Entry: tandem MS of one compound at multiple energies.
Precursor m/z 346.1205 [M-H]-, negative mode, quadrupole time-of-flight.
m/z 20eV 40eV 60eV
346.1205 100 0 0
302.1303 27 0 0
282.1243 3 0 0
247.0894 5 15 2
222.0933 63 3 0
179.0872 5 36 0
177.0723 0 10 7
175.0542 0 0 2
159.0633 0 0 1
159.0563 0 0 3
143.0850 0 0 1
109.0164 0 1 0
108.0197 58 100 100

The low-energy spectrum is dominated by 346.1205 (C17H17FN3O4-), the high-energy spectrum by 108.0197 (C4H2N3O-).
Formula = C17H18FN3O4
Smiles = OC(=O)Cn1ccc(NC(=O)C2(c3ccc(F)cc3)CCOCC2)n1
